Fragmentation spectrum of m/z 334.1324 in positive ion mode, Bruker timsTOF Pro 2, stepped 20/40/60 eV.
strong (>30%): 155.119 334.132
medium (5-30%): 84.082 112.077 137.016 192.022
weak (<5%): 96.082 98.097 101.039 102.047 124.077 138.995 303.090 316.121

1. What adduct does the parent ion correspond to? [M+H]+
2. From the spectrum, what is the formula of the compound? C17H20ClN3O2
3. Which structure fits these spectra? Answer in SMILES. CNC(=O)C1CCCN(Cc2ncc(-c3cccc(Cl)c3)o2)C1
